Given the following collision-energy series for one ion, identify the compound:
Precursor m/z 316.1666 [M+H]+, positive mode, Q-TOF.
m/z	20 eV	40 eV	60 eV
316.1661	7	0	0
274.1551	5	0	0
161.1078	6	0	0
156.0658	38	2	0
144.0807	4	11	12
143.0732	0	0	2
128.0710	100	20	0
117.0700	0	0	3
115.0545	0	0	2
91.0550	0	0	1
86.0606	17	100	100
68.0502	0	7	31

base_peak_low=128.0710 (C6H10NO2+); base_peak_high=86.0606 (C4H8NO+)
Q: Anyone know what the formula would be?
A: C17H21N3O3
Q: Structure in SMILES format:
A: CC(=O)N1CC(O)CC1C(=O)NCCc1cccc2[nH]ccc12
